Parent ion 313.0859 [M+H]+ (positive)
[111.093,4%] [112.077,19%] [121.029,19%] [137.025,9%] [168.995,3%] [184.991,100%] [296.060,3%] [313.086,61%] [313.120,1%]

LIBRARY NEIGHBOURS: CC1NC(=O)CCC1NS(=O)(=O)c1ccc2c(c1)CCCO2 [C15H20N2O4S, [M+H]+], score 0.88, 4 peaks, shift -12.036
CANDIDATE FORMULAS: C13H16N2O5S (+2.0 ppm), C11H13ClF4N4 (+6.8 ppm), C13H23Cl2O2P (-8.5 ppm); 67 CHNOPSFCl formulas within 10 ppm
FORMULA: C13H16N2O5S
GROUPS: lactam, sulfonamide, benzene ring
NAME: N-(2-methyl-6-oxopiperidin-3-yl)-1,3-dioxaindane-5-sulfonamide
SMILES: CC1NC(=O)CCC1NS(=O)(=O)c1ccc2c(c1)OCO2
INSTRUMENT: Bruker timsTOF Pro 2
COLLISION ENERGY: 20 eV
CCS: 171.1
